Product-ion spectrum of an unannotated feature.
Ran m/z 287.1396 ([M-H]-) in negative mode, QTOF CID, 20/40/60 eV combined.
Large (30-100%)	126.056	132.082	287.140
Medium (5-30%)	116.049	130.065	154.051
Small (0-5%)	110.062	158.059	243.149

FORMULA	C16H20N2O3
SMILES	CC1Cc2ccccc2N1C(=O)CN1CCC(C(=O)O)C1
